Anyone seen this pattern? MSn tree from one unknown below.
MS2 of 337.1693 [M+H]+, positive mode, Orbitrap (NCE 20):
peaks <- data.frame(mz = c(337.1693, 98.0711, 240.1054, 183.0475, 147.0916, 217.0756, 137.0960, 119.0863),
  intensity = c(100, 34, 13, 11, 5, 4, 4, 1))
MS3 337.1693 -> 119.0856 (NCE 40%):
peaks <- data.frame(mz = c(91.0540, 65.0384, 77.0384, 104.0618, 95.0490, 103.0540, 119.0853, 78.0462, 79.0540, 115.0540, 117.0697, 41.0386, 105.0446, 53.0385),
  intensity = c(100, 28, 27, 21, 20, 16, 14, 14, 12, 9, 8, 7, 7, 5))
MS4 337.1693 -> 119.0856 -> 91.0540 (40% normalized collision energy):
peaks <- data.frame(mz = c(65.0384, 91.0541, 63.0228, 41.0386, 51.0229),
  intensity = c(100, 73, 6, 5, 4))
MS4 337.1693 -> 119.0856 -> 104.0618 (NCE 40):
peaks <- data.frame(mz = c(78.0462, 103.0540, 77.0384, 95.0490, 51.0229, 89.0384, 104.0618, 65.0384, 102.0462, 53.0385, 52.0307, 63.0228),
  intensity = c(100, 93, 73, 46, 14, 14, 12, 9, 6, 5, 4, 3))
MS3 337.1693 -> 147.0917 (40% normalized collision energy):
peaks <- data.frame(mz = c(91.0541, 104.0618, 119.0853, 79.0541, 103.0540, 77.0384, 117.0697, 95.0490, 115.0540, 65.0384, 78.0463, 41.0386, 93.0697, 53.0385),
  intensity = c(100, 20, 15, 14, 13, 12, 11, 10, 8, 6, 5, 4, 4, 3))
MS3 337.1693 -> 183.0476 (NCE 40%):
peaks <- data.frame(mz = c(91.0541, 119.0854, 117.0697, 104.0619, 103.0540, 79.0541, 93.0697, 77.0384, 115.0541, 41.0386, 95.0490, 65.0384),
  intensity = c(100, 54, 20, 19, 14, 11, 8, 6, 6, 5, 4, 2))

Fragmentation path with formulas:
C16H25N4O2S+ -(C7H14N4O2S)-> C9H11+ -(C2H4)-> C7H7+
C16H25N4O2S+ -(C7H14N4O2S)-> C9H11+ -(CH3)-> C8H8+
C16H25N4O2S+ -(C7H14N4)-> C9H11O2S+
So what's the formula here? C16H24N4O2S. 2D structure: O=S(=O)(NCC(C)n1nc(C)nc1C)c1c(C)cc(C)cc1C.
